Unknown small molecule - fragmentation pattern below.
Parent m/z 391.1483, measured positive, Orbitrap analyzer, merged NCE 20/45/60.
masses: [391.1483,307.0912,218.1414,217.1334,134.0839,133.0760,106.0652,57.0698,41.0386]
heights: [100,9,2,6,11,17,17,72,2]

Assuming [M+H]+, what neutral mass results? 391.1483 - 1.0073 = 390.1410 Da.
Of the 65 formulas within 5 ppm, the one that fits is C20H23FN2O3S (-0.8 ppm, RDBE 10).
Fragment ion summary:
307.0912 C15H16FN2O2S+, loss of C5H8O
217.1334 C13H17N2O+, loss of C7H7FO2S
134.0839 C8H10N2+, loss of C12H14FO3S
133.0760 C8H9N2+, loss of C12H15FO3S
106.0652 C7H8N+, loss of C13H16FNO3S
57.0698 C4H9+, loss of C16H15FN2O3S; butyl cation
Record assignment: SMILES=Cc1cc(F)ccc1S(=O)(=O)Nc1ccc2c(c1)N(C(=O)C(C)(C)C)CC2; formula=C20H23FN2O3S
